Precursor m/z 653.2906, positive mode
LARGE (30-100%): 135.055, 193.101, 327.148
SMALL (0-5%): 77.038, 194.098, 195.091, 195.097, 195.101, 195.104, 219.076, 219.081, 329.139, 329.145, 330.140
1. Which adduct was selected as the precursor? [2M+H]+
2. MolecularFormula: C14H22N4O3S
3. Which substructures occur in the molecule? amide, sulfonamide, piperidine, pyrazole
4. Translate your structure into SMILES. CS(=O)(=O)NCC1CCN(C(=O)c2n[nH]c3c2CCC3)CC1
5. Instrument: Bruker timsTOF Pro 2
6. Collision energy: 60 eV
7. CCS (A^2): 232.9
